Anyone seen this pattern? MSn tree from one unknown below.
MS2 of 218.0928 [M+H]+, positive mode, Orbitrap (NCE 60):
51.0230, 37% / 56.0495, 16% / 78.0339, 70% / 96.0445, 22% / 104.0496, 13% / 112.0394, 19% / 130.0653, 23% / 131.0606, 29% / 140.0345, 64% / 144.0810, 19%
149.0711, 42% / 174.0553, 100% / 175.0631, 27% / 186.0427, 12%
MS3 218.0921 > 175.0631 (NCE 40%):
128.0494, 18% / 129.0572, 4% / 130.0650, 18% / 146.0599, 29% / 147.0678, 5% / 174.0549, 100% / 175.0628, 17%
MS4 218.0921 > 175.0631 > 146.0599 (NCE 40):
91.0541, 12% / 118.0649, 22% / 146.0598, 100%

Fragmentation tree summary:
C11H12N3O2+ -(CH3N2)-> C10H9NO2+ -(CHO)-> C9H8NO+
FORMULA: C11H11N3O2
SMILES: Cc1cc(C)n(-c2ccc(C(=O)O)cn2)n1
